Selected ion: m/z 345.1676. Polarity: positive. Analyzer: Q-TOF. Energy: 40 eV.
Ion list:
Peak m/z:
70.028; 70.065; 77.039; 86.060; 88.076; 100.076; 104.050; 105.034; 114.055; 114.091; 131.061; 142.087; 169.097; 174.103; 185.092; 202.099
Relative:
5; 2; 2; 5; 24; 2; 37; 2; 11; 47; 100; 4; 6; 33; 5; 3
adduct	[M+H]+
formula	C16H20N6O3
groups	amide; benzene ring; morpholine
smiles	c1cccc(-c2nnn(CC(=O)NC(C)C(=O)N3CCOCC3)n2)c1
